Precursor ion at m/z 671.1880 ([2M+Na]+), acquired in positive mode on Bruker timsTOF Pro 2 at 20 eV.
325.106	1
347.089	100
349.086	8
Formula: C14H17ClN4O3
